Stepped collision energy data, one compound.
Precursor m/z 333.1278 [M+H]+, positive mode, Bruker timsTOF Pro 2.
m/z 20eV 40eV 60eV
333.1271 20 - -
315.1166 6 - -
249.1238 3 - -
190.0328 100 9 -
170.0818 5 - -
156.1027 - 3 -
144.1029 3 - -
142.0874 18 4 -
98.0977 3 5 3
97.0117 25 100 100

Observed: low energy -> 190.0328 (C10H8NOS+) base peak; high energy -> 97.0117 (C5H5S+) base peak.
Assign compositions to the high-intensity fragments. 190.0328 C10H8NOS+, 142.0874 C7H12NO2+, 97.0117 C5H5S+. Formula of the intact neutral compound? C17H20N2O3S. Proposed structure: CC1(C(=O)O)CCCN(C(=O)c2cccn2Cc2cccs2)C1. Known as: 3-methyl-1-{1-[(thiophen-2-yl)methyl]-1H-pyrrole-2-carbonyl}piperidine-3-carboxylic acid.
